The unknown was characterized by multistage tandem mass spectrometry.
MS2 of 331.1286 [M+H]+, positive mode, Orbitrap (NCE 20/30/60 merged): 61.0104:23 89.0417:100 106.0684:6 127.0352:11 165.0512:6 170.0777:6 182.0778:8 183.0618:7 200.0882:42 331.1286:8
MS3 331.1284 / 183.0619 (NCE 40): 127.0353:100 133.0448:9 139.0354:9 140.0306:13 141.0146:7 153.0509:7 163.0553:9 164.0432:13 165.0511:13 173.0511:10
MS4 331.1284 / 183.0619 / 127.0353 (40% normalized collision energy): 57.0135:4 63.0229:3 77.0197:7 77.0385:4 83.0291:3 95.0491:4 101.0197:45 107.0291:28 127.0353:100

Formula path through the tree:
C15H21F2N2O2S+, minus C5H12N2OS gives C10H9F2O+, minus C3H4O gives C7H5F2+
Question: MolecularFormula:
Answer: C15H20F2N2O2S
Question: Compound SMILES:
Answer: CSCC(C)NC(=O)NC1CCOC1c1ccc(F)c(F)c1
